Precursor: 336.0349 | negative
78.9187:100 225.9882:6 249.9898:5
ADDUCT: [M-H]-
FORMULA: C14H16BrN3O2
SMILES: Cc1noc(C(C)NC(=O)c2cc(C)c(Br)cc2C)n1
INSTRUMENT: Bruker timsTOF Pro 2
COLLISION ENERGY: 40 eV
CCS: 175.6
